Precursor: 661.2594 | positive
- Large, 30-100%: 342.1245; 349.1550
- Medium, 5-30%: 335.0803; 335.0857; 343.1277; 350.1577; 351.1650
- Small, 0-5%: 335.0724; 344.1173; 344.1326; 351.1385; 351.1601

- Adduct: [2M+Na]+
- What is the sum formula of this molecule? C16H21N3O2S
- Give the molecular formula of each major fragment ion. 342.1245 C16H21N3NaO2S+
- Give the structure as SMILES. Cc1nc(C2(NC(=O)CCc3cccs3)CCCCC2)no1
- Instrument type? Bruker timsTOF Pro 2
- Which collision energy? 40 eV
- Collision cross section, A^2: 253.4
